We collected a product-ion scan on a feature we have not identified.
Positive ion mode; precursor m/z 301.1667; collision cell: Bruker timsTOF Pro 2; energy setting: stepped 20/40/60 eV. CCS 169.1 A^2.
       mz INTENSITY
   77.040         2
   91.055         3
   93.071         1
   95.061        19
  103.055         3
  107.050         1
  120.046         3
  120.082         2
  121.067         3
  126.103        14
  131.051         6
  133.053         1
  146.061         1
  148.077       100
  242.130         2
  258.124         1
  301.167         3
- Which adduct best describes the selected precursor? [M+H]+
- what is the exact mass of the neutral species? 300.1586
- Identify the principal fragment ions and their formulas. 148.077 C9H10NO+, 131.051 C9H7O+, 126.103 C6H12N3+, 95.061 C5H7N2+, 91.055 C7H7+
- Product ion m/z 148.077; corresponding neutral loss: C7H11N3O
- Characteristic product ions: 91.055 = benzyl/tropylium
- Deduce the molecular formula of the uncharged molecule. C16H20N4O2
- Can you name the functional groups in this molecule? amide, secondary amine, benzene ring, pyrazole
- Resolved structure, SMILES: CN(Cc1ccn(C)n1)C(=O)C1NCCOc2ccccc21
